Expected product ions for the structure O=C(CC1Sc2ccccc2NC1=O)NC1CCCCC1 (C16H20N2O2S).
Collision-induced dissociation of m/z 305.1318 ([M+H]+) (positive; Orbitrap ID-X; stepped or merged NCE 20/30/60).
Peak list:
MAJOR (over 30%): 100.1118 [C6H14N+],136.0213 [C7H6NS+],164.0163 [C8H6NOS+],206.0270 [C10H8NO2S+] | MODERATE (5 to 30%): 83.0852 [C6H11+],150.0369 [C8H8NS+],188.0164 [C10H6NOS+],305.1322 [C16H21N2O2S+]
